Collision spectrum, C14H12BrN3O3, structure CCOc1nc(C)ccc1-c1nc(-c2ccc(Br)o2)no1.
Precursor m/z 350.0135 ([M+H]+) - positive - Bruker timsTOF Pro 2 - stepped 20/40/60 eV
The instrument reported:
80.050 (6, C5H6N+), 108.045 (11, C6H6NO+), 136.041 (100), 164.072 (19), 321.982 (2, C12H9BrN3O3+), 350.014 (3, C14H13BrN3O3+)
CCS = 175.8
